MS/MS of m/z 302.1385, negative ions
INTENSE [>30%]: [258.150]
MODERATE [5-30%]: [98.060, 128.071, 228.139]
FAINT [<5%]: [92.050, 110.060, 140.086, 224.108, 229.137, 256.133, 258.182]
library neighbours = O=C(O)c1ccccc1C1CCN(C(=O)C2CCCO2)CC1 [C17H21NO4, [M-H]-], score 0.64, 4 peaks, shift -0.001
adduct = [M-H]-
formula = C17H21NO4
rdbe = 8
smiles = O=C(C1CCOC1)N1CCC(C(=O)O)(c2ccccc2)CC1
instrument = Bruker timsTOF Pro 2
collision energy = 20/40/60 eV combined
ccs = 201.0
